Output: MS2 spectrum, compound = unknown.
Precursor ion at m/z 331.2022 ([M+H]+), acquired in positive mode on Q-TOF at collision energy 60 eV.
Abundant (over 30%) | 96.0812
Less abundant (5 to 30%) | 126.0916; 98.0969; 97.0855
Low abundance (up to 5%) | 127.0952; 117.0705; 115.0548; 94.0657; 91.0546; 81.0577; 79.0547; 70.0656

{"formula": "C19H26N2O3", "smiles": "CC1(c2ccccc2)CN(C(=O)C2CN3CCCC3CO2)CCO1"}
